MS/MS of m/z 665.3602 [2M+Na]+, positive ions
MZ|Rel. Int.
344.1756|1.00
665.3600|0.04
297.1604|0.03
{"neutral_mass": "321.1853", "formula": "C17H24FN3O2", "instrument": "Bruker timsTOF Pro 2", "collision_energy": "20 eV", "ccs": "250.2"}
